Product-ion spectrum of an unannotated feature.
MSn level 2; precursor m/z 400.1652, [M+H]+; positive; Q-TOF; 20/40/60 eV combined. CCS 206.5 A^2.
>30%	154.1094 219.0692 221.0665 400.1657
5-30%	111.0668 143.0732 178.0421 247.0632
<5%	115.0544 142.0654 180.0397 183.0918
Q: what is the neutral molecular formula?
C19H22ClN7O
Structure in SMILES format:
Cc1nn(-c2ccc(Cl)cc2)c(C)c1CC(=O)N1CCN(c2nc[nH]n2)CC1
